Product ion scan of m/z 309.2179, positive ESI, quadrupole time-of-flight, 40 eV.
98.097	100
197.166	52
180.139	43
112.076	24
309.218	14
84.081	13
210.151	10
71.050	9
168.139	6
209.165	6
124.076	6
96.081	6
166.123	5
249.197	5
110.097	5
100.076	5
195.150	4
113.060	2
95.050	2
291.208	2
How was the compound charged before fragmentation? [M+H]+. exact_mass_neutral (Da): 308.2100. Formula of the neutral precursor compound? C17H28N2O3. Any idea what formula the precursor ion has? C17H29N2O3+. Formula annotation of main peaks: 210.151 C12H20NO2+, 197.166 C11H21N2O+, 180.139 C11H18NO+, 168.139 C10H18NO+, 112.076 C6H10NO+, 98.097 C6H12N+, 84.081 C5H10N+, 71.050 C4H7O+. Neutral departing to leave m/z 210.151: C5H9NO. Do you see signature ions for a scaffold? 84.081 = tetrahydropyridinium (piperidine type). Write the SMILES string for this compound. O=C(O)CC1(CN2CCC(CN3CCCCC3=O)CC2)CC1.
